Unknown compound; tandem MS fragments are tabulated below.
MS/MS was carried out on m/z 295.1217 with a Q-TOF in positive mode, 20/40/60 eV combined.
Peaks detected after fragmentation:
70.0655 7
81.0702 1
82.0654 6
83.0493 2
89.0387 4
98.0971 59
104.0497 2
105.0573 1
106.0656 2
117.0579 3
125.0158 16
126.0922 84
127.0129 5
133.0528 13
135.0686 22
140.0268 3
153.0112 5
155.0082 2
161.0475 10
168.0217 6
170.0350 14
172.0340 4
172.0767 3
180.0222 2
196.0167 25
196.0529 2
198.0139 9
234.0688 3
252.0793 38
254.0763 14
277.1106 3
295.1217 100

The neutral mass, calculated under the [M+H]+ assumption, is 295.1217 - 1.0073 = 294.1144 Da.
32 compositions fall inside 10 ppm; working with C15H19ClN2O2 (+3.1 ppm; RDBE 7).
With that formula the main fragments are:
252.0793 C13H15ClNO2+, loss of C2H5N
196.0167 C9H7ClNO2+, loss of C6H13N
168.0217 C8H7ClNO+, loss of C7H13NO
153.0112 C8H6ClO+, loss of C7H14N2O
126.0922 C7H12NO+, loss of C8H8ClNO
125.0158 C7H6Cl+, loss of C8H14N2O2; chlorobenzyl
98.0971 C6H12N+, loss of C9H8ClNO2
82.0654 C5H8N+, loss of C10H12ClNO2
70.0655 C4H8N+, loss of C11H12ClNO2
Structural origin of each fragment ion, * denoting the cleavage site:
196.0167 *C(=O)Nc1cc(Cl)cc2c1OCC2
168.0217 *Nc1cc(Cl)cc2c1OCC2
153.0112 *c1cc(Cl)cc2c1OCC2
126.0922 *C(=O)C1CCCNC1C
The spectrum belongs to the C15H19ClN2O2 compound CC1NCCCC1C(=O)Nc1cc(Cl)cc2c1OCC2.
